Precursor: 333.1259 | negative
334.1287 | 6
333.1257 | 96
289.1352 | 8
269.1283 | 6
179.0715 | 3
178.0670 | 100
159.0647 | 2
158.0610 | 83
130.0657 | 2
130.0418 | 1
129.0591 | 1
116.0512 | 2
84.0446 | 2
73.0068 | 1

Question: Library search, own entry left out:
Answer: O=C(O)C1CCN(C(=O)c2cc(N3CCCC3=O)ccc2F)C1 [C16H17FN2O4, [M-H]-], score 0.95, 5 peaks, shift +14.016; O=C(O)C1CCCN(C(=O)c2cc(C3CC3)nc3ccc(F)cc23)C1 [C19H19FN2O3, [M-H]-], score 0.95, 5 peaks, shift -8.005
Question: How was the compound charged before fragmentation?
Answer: [M-H]-
Question: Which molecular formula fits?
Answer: C17H19FN2O4
Question: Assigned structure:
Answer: CC(NC(=O)c1cc(N2CCCC2=O)ccc1F)(C(=O)O)C1CC1
Question: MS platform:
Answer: Bruker timsTOF Pro 2
Question: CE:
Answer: 20/40/60 eV combined
Question: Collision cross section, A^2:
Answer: 184.6
